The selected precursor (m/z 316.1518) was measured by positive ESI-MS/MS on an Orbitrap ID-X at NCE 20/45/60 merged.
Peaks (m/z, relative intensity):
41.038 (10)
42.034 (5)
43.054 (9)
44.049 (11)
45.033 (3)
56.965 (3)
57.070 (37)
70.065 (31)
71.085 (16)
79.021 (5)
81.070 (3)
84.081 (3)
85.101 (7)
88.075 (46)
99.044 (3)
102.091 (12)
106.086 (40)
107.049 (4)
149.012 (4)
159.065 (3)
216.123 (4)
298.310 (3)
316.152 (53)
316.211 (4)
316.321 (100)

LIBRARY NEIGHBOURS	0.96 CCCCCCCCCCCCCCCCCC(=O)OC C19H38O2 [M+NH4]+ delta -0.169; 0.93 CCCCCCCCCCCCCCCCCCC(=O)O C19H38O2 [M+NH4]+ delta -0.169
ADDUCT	[M+Na]+
FORMULA	C16H23NO4
GROUPS	ester, amide, phenol, methoxy, benzene ring
NAME	Defensamide
SMILES	CCCCCC(=O)NC(Cc1ccc(O)cc1)C(=O)OC
